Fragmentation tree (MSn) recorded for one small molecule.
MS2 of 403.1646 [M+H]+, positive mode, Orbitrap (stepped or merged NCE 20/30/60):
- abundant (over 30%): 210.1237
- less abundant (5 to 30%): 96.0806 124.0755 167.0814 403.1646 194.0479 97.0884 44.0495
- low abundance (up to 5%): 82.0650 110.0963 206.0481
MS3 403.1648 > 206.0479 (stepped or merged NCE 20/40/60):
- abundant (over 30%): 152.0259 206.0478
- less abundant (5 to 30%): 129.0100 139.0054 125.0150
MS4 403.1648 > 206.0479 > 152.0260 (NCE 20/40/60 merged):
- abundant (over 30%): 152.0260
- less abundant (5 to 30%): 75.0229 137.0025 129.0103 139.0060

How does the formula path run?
C19H24ClN6O2+ -(C9H15N3O2)-> C10H9ClN3+ -(C2H2N2)-> C8H7ClN+
formula	C19H23ClN6O2
smiles	Cn1c(CN2CCC(C3(C)NC(=O)NC3=O)CC2)nnc1-c1ccc(Cl)cc1
